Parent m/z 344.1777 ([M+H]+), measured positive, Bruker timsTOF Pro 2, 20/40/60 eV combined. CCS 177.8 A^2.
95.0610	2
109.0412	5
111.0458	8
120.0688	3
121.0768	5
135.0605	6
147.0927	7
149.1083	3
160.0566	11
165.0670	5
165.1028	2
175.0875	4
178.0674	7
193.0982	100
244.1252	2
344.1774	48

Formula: C19H22FN3O2
Groups: amide; benzene ring; imidazole; aryl fluoride
Smiles: Cn1ccnc1C1OCCCC1C(=O)N1CCc2cc(F)ccc2C1
